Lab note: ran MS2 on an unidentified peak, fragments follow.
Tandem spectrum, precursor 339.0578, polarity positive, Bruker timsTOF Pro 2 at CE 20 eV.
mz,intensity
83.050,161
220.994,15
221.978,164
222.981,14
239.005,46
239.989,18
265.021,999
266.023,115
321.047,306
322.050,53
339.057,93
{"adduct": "[M+H]+", "formula": "C15H15ClN2O3S", "smiles": "CC(NC(=O)c1csc(-c2ccc(Cl)cc2)n1)C(C)C(=O)O"}
